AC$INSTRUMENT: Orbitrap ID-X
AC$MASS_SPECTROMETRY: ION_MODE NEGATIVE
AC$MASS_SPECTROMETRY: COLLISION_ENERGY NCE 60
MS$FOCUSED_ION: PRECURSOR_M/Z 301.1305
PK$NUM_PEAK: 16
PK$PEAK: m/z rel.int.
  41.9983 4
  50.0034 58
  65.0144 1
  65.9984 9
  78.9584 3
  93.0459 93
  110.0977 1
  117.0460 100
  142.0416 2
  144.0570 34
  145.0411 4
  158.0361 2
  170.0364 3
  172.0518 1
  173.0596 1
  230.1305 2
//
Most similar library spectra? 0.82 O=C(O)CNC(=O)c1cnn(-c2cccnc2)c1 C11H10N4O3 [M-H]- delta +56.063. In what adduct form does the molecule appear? [M-H]-. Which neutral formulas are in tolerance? C11H23FO8 (+0.3 ppm), C15H18N4O3 (-0.4 ppm), C12H22ClF3N2O (+1.7 ppm), C11H22F3N2O2P (+2.2 ppm), C10H21F3N4OS (-3.4 ppm); 17 CHNOPSFCl formulas within 5 ppm. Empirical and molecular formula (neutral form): C15H18N4O3. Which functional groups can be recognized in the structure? carboxylic acid; amide; pyridine; pyrazole. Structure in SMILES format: CCC(C)C(NC(=O)c1cnn(-c2cccnc2)c1)C(=O)O. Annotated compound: (2S,3S)-3-methyl-2-{[1-(pyridin-3-yl)-1H-pyrazol-4-yl]formamido}pentanoic acid.
